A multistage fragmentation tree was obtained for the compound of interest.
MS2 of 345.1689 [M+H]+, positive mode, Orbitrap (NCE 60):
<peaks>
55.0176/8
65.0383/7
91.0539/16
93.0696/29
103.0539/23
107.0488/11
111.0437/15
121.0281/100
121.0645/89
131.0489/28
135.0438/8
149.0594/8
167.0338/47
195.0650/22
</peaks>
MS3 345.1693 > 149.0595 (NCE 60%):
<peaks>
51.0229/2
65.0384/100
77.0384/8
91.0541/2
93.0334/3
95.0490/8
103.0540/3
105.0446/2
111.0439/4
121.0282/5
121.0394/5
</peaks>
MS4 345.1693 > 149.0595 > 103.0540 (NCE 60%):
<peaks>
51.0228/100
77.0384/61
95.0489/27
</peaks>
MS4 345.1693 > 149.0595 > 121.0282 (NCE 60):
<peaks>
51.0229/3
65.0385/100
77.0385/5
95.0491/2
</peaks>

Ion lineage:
C20H25O5+ -(C11H16O3)-> C9H9O2+ -(CH2O2)-> C8H7+
C20H25O5+ -(C11H16O3)-> C9H9O2+ -(C2H4)-> C7H5O2+
State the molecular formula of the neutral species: C20H24O5
Record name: (2,5-diethoxy-4-methoxyphenyl)(2-ethoxyphenyl)methanone
Any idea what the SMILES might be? CCOc1cc(C(=O)c2ccccc2OCC)c(OCC)cc1OC
